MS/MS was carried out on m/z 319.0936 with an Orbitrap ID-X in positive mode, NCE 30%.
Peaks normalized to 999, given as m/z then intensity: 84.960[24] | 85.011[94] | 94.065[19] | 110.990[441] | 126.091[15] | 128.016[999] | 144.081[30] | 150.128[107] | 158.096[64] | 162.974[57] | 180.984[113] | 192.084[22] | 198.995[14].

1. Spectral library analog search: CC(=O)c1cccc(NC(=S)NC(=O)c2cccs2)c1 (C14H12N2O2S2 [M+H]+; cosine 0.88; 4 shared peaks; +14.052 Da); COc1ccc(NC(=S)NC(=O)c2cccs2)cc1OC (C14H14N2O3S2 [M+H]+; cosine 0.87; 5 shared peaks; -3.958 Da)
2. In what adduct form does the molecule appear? [M+H]+
3. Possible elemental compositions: C12H15FN2O7 (0.0 ppm), C16H18N2OS2 (+0.8 ppm), C11H10F4N6O (+3.5 ppm); 37 CHNOPSFCl formulas within 5 ppm
4. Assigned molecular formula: C16H18N2OS2
5. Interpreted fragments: 150.128 C10H16N+, 128.016 C5H6NOS+, 110.990 C5H3OS+, 85.011 C4H5S+
6. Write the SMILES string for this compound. CCC(C)c1ccccc1NC(=S)NC(=O)c1cccs1
